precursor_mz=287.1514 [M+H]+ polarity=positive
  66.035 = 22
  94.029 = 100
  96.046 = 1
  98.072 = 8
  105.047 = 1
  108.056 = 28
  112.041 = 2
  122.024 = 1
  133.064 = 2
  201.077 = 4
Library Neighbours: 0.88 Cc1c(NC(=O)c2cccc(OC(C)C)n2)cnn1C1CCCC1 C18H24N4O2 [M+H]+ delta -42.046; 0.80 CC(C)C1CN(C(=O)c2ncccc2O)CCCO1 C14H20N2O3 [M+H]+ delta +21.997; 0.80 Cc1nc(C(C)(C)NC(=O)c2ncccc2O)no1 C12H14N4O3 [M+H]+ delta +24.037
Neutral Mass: 286.1430
Formula: C15H18N4O2
Fragments: 201.077 C10H9N4O+; 108.056 C5H6N3+; 98.072 C4H8N3+; 94.029 C5H4NO+; 66.035 C4H4N+
Smiles: Cc1cc(NC(=O)c2cccc(=O)[nH]2)nn1C(C)C1CC1
Instrument: Bruker timsTOF Pro 2
Collision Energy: 60 eV
